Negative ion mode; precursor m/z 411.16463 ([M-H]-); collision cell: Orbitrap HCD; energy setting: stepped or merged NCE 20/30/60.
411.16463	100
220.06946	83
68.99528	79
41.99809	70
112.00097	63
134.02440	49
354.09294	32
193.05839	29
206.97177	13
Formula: C19H23F3N4O3
Fragments: 134.02440 C7H4NO2-; 68.99528 CF3-; 41.99809 CNO-
Diagnostic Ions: 41.99809 = cyanate
Smiles: o1c(C2CCN(C(=O)Nc3ccc(OCCCC)cc3)CC2)nnc1C(F)(F)F
